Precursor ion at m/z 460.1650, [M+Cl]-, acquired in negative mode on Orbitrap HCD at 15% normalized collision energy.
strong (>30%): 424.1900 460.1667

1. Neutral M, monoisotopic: 425.1951
2. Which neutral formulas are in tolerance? C16H27N9O3S (-0.4 ppm), C16H33ClN5O4P (-0.6 ppm), C23H27N3O5 (+1.2 ppm), C20H28FN3O6 (-1.4 ppm), C15H32ClN7O3S (-4.7 ppm); 57 CHNOPSFCl formulas within 5 ppm
3. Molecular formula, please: C23H27N3O5
4. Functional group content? amide, benzene ring, pyrimidine
5. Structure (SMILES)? C1CCCC(n2c(=O)c3c(n(CC(=O)Nc4ccc5c(c4)OCCO5)c2=O)CCC3)C1
